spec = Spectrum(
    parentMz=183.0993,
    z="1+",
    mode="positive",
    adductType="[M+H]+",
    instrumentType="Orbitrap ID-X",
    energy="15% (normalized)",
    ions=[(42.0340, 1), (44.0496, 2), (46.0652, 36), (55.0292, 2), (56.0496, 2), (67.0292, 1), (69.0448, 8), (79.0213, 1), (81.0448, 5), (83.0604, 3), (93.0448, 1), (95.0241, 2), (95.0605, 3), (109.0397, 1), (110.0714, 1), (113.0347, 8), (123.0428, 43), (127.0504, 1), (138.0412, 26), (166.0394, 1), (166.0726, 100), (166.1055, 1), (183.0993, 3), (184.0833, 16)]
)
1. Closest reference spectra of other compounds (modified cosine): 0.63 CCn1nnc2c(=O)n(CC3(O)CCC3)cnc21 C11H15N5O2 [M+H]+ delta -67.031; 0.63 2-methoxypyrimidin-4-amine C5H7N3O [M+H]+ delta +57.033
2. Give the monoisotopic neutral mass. 182.0916
3. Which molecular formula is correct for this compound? C6H10N6O
4. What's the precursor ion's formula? C6H11N6O+
5. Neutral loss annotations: H3N (ammonia) to 166.0726; C2H7N (dimethylamine or ethylamine) to 138.0412
6. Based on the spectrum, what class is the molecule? Organic acids and derivatives > Carboxylic acids and derivatives > Carboxylic acid derivatives
7. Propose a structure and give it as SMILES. CN(C)N=Nc1nc[nH]c1C(N)=O
8. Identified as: dacarbazine
